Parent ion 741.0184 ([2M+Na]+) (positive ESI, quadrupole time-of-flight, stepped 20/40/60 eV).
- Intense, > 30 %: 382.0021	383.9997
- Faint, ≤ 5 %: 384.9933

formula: C16H10ClN3O3S
